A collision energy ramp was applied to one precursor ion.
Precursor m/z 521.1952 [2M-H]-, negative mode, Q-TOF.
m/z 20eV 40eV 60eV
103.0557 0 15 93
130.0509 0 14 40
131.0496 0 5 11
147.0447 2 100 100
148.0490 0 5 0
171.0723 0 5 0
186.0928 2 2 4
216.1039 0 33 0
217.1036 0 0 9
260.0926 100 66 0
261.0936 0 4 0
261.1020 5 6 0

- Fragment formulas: 260.0926 C14H14NO4-; 216.1039 C13H14NO2-; 131.0496 C9H7O-; 130.0509 C5H8NO3-; 103.0557 C8H7-
- Candidate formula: C14H15NO4
- Canonical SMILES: O=C(O)C1COCCN1C(=O)C1Cc2ccccc21
